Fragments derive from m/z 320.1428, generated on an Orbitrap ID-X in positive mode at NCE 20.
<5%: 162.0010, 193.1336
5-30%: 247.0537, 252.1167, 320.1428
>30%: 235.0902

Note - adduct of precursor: [M+H]+. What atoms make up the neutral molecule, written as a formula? C16H21N3O2S. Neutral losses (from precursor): C4H11N (diethylamine) to 247.0537. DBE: 8. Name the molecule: 3-{[(cyclopropylcarbonyl)carbamothioyl]amino}-N,N-diethylbenzamide. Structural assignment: CCN(CC)C(=O)c1cccc(NC(=S)NC(=O)C2CC2)c1.
